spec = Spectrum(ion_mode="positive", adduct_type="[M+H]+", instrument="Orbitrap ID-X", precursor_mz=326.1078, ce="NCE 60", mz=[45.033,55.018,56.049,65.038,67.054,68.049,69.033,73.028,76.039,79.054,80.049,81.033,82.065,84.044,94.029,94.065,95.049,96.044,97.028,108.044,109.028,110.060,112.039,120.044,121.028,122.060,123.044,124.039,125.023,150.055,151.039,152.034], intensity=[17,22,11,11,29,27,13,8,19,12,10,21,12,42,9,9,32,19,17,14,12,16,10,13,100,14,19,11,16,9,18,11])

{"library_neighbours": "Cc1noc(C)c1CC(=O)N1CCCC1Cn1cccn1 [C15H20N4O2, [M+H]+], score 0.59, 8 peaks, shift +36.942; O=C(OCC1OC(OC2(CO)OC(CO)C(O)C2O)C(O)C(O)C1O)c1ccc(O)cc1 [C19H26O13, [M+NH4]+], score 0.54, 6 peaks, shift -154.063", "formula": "C11H19NO10", "class": "Organic oxygen compounds > Organooxygen compounds > Carbohydrates and carbohydrate conjugates", "np_class": "Carbohydrates; Aminosugars and aminoglycosides", "name": "3,5-Dideoxy-5-((Hydroxyacetyl)amino)-D-glycero-D-galacto-2-nonulosonic Acid", "smiles": "O=C(CO)NC1C(O)CC(O)(C(=O)O)OC1C(O)C(O)CO", "reported_from": "Homo sapiens"}
